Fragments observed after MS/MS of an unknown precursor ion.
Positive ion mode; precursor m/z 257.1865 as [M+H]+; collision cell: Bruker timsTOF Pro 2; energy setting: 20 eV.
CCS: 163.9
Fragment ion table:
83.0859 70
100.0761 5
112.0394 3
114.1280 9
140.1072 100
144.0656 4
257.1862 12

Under [M+H]+, neutral M equals 257.1865 - 1.0073 = 256.1792 Da.
3 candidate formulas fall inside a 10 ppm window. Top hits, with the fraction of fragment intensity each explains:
C13H24N2O3 +2.1 ppm, 100%
C11H21FN6 -7.6 ppm, 41%
C13H24F4 -8.5 ppm, 0%
Peak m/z 144.0656 is consistent with C6H10NO3+, a subformula of C13H24N2O3 but not of C11H21FN6.
The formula C13H24N2O3 best accounts for the observed fragments, at +2.1 ppm and RDBE 3.
With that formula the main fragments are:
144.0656 C6H10NO3+, loss of C7H15N
140.1072 C8H14NO+, loss of C5H11NO2
114.1280 C7H16N+, loss of C6H9NO3
100.0761 C5H10NO+, loss of C8H15NO2
83.0859 C6H11+, loss of C7H14N2O3
Compound: methyl 4-{[cyclohexyl(methyl)carbamoyl]amino}butanoate. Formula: C13H24N2O3. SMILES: COC(=O)CCCNC(=O)N(C)C1CCCCC1.
